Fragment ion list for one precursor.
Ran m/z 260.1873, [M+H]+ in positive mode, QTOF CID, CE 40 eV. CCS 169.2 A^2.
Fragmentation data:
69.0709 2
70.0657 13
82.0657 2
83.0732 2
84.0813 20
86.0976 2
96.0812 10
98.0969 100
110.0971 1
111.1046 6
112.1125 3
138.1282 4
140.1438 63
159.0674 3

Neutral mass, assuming [M+H]+: 260.1873 - 1.0073 = 259.1800 Da.
We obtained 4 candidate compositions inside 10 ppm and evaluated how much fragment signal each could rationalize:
C14H21N5 +1.3 ppm, 97%
C13H26ClN3 -5.8 ppm, 97%
C13H25NO4 +6.4 ppm, 97%
Candidate C14H21N5 preferred (+1.3 ppm, RDBE 7); candidates such as C13H26ClN3 achieve the same coverage only with more heteroatom kinds.
Diagnostic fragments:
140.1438 C9H18N+, loss of C5H4N4
138.1282 C9H16N+, loss of C5H6N4
111.1046 C7H13N+, loss of C7H9N4
98.0969 C6H12N+, loss of C8H10N4
96.0812 C6H10N+, loss of C8H12N4
84.0813 C5H10N+, loss of C9H12N4; tetrahydropyridinium (piperidine type)
70.0657 C4H8N+, loss of C10H14N4
Substructures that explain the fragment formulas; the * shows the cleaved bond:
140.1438 *C1CCN(CCCC)CC1
138.1282 *C1CCN(CCCC)CC1
111.1046 *CCN1CCC(*)CC1
96.0812 *CN1CCC(*)CC1
Pretty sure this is 5-[(1-butylpiperidin-4-yl)amino]pyrazine-2-carbonitrile, C14H21N5, SMILES CCCCN1CCC(Nc2cnc(C#N)cn2)CC1.
